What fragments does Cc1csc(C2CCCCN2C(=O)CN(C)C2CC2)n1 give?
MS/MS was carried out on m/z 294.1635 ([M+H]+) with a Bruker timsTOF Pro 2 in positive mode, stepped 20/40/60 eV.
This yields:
82.0652 3 C5H8N+
84.0808 100 C5H10N+
94.0650 3 C6H8N+
112.0217 3 C5H6NS+
112.0760 57 C6H10NO+
140.0168 4
181.0799 2 C9H13N2S+
183.0956 2 C9H15N2S+
195.0954 4 C10H15N2S+
223.0904 20 C11H15N2OS+
294.1640 41 C15H24N3OS+
